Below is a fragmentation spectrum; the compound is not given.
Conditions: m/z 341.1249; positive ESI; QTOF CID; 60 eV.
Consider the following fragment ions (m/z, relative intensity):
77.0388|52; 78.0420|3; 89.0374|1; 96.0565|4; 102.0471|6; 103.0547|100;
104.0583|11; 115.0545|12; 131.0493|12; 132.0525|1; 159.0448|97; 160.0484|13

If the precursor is [M+H]+, then M = 341.1249 - 1.0073 = 340.1176 Da.
Accurate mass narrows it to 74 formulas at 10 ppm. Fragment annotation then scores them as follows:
C10H16N10O2S -0.6 ppm, 100%
C17H16N4O4 +1.4 ppm, 100%
C14H17FN4O5 -2.0 ppm, 100%
C15H21N2O5P -3.5 ppm, 100%
Parsimony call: C17H16N4O4 (+1.4 ppm, RDBE 12) beats C10H16N10O2S, which covers the fragments equally but needs more heteroatom kinds.
Peak-by-peak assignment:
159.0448 C10H7O2+, loss of C7H10N4O2
131.0493 C9H7O+, loss of C8H10N4O3
115.0545 C9H7+, loss of C8H10N4O4
103.0547 C8H7+, loss of C9H10N4O4
77.0388 C6H5+, loss of C11H12N4O4; phenyl
Confirmed: Cc1c(C(=O)N2Cc3nnc(C)n3CC2C(=O)O)oc2ccccc12 (C17H16N4O4).
